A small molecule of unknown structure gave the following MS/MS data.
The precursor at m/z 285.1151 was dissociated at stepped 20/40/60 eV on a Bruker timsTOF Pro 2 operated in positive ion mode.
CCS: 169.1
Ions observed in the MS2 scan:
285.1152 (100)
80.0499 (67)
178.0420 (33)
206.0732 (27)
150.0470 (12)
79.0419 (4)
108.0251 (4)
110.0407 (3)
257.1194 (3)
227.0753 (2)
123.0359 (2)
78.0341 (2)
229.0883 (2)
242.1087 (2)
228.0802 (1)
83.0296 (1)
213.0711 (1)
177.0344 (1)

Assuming [M+H]+, what neutral mass results? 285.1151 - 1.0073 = 284.1078 Da.
Note: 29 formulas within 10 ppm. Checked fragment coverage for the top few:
C15H13FN4O +1.7 ppm, 100%
C12H14F2N4O2 -2.3 ppm, 95%
C13H18FN2O2P -4.1 ppm, 94%
C8H10F2N10 +7.1 ppm, 97%
Discriminating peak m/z 257.1194: C15H13FN4O explains as C14H14FN4+; C8H10F2N10 has no candidate.
C15H13FN4O is favoured by the fragmentation data (+1.7 ppm; RDBE 11).
The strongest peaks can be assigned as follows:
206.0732 C10H9FN3O+, loss of C5H5N
178.0420 C8H5FN3O+, loss of C7H9N
150.0470 C7H5FN3+, loss of C8H9NO
80.0499 C5H6N+, loss of C10H8FN3O
Fragments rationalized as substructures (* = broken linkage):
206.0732 *C(=O)Nc1nc2cc(F)ccc2n1CC
178.0420 *C(=O)Nc1nc2cc(F)ccc2n1*
150.0470 *Nc1nc2cc(F)ccc2n1*
80.0499 *c1ccncc1
We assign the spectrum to N-(1-ethyl-5-fluoro-1H-1,3-benzodiazol-2-yl)pyridine-4-carboxamide, formula C15H13FN4O, SMILES CCn1c(NC(=O)c2ccncc2)nc2cc(F)ccc21.
